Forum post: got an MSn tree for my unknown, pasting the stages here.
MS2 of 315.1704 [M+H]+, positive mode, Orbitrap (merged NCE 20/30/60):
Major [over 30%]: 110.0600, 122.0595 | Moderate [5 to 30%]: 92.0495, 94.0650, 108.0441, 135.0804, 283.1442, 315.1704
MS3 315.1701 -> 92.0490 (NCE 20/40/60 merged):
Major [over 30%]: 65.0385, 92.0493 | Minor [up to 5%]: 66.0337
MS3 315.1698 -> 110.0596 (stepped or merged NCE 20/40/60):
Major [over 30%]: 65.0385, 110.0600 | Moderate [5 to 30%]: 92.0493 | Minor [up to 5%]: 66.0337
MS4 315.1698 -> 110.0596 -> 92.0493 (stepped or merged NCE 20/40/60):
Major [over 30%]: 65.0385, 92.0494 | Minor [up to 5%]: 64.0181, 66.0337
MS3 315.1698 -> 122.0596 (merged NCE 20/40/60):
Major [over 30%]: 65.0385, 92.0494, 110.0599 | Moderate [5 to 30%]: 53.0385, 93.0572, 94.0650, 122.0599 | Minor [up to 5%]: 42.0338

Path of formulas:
C18H23N2O3+ -(C12H17NO3)-> C6H6N+
C18H23N2O3+ -(C12H15NO2)-> C6H8NO+ -(H2O)-> C6H6N+
C18H23N2O3+ -(C11H15NO2)-> C7H8NO+
formula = C18H22N2O3
smiles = COc1cccc(CCC(=O)N(C)Cc2cccnc2OC)c1
name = 3-(3-METHOXYPHENYL)-N-[(2-METHOXYPYRIDIN-3-YL)METHYL]-N-METHYLPROPANAMIDE
